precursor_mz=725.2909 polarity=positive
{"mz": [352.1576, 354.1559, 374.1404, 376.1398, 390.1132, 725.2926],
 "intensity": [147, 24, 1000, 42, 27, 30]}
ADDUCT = [2M+Na]+
FORMULA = C18H25NO4S
FRAGMENTS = 374.1404 C18H25NNaO4S+
INSTRUMENT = Bruker timsTOF Pro 2
COLLISION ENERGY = 20 eV
CCS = 260.4
